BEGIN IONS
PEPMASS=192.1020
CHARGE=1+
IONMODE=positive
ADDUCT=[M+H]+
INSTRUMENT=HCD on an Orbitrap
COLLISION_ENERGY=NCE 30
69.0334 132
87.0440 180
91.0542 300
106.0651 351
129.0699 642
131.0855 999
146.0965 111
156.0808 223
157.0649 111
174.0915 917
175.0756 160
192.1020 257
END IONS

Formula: C11H13NO2
Smiles: O=C(O)C1CCNC1c1ccccc1
